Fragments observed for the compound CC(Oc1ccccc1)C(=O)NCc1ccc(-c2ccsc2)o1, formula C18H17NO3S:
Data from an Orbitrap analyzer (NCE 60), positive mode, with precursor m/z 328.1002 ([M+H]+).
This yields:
big peaks (> 30 %): m/z 163.0210 [C9H7OS+] 145.0282 [C9H5O2+] 79.0539 [C6H7+]
mid-size peaks (5–30 %): m/z 91.0539 [C7H7+] 135.0261 [C8H7S+] 107.0488 [C7H7O+] 95.0486 [C6H7O+] 110.9898
